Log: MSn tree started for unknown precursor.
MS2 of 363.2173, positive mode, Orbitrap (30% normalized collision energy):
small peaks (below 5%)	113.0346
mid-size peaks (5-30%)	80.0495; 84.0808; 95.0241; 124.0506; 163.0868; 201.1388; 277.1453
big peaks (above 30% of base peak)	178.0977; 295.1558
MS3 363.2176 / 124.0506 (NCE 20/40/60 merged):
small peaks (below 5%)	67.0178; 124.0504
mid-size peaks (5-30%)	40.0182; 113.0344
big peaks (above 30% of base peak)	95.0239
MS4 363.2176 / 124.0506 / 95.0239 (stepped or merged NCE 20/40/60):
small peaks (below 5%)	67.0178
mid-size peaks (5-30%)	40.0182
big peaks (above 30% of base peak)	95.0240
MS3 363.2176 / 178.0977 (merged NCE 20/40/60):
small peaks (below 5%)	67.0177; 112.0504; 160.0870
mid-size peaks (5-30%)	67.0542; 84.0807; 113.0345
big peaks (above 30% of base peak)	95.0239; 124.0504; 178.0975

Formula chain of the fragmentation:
C22H27N4O+, minus C17H21N gives C5H6N3O+, minus CH3N gives C4H3N2O+
C22H27N4O+, minus C13H15N gives C9H12N3O+
- What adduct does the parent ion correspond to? [M+H]+
- What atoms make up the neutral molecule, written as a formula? C22H26N4O
- 2D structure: O=C(c1ccnn1C1CCCC1)N1CCC(c2c[nH]c3ccccc23)CC1
